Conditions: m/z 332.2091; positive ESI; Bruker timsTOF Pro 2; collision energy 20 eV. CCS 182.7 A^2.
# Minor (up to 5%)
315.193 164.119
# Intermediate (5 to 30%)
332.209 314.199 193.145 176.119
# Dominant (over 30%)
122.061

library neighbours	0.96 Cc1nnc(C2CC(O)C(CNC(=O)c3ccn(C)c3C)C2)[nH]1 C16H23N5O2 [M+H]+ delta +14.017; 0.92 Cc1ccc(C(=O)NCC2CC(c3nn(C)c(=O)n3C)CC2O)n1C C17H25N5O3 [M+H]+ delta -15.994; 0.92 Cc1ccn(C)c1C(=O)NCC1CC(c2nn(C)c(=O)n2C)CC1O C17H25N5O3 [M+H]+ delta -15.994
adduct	[M+H]+
neutral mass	331.2008
candidate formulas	C17H25N5O2 (+3.0 ppm), C14H26F5N3 (-8.7 ppm), C22H25N3 (-9.1 ppm); 16 CHNOPSFCl formulas within 10 ppm
formula	C17H25N5O2
groups	amide; alcohol
smiles	CCc1nnc(C2CC(O)C(CNC(=O)c3ccn(C)c3C)C2)[nH]1
